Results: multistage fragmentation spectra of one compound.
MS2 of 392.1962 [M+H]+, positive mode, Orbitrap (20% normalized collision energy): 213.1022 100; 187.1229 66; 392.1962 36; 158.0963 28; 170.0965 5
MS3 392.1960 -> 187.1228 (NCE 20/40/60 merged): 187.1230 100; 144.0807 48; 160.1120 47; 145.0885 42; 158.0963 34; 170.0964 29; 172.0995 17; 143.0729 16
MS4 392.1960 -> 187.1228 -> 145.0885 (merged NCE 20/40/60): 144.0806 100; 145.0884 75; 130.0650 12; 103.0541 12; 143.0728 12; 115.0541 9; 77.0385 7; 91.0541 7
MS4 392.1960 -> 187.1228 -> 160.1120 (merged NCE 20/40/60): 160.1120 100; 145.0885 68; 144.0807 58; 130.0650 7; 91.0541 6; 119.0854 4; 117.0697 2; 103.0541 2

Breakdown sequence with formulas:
C23H26N3O3+ -(C11H11NO3)-> C12H15N2+ -(C2H4N)-> C10H11N+
C23H26N3O3+ -(C11H11NO3)-> C12H15N2+ -(CHN)-> C11H14N+
Molecular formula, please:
C23H25N3O3
Proposed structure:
CCOC(=O)Cc1ccc(NC(=O)N2CCc3cn(C)c4cccc(c34)C2)cc1
Name:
ETHYL 2-(4-{[(1-METHYL-1,3,4,6-TETRAHYDRO-5H-AZEPINO[5,4,3-CD]INDOL-5-YL)CARBONYL]AMINO}PHENYL)ACETATE
